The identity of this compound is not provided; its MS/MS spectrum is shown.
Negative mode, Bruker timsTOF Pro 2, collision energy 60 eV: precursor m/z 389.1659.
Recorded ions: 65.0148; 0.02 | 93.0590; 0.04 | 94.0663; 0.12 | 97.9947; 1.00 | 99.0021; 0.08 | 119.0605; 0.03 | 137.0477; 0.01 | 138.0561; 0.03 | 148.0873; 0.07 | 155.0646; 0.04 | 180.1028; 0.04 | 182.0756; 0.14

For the [M-H]- case the neutral comes to 389.1659 + 1.0073 = 390.1732 Da.
formula_candidates=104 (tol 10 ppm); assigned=C19H26N4O3S; error=+1.6 ppm; rdbe=9
Major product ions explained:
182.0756 C8H12N3S-, loss of C11H13NO3
155.0646 C7H11N2S-, loss of C12H14N2O3
99.0021 C3H3N2S-, loss of C16H22N2O3
97.9947 C3H2N2S-, loss of C16H23N2O3
94.0663 C6H8N-, loss of C13H17N3O3S
Assign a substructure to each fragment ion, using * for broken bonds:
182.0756 *Nc1ncc(C2CCNCC2)s1
99.0021 *Nc1ncc(*)s1
97.9947 *Nc1ncc(*)s1
94.0663 *c1[nH]c(C)c(*)c1C
Verdict: Cc1[nH]c(C(=O)Nc2ncc(C3CCNCC3)s2)c(C)c1C(=O)OC(C)C (formula C19H26N4O3S).
